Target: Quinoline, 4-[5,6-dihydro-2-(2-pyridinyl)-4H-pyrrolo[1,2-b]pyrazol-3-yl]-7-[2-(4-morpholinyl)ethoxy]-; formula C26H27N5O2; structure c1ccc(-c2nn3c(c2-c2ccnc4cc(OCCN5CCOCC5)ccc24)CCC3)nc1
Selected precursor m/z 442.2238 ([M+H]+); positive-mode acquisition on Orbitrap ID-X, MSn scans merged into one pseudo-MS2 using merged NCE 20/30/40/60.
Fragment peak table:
114.091:100 70.065:17 42.034:17 84.081:4 442.226:3
